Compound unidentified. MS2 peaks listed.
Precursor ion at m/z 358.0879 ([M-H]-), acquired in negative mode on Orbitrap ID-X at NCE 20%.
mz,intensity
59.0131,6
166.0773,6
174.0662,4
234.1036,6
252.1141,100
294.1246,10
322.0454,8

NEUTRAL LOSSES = O2S (sulfur dioxide) to 294.1246
FORMULA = C14H18FN3O5S
SMILES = CC(=O)OC(C)(C)C(=O)Nc1cc2c(cc1F)N(C)S(=O)(=O)N2C
